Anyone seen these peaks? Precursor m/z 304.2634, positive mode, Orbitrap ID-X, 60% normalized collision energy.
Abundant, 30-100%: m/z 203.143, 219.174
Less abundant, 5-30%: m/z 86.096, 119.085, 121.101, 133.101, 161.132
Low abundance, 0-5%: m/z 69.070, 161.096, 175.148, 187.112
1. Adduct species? [M+H]+
2. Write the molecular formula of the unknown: C20H33NO
3. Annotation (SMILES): CC(C)(C)c1cc(CN2CCCCC2)cc(C(C)(C)C)c1O
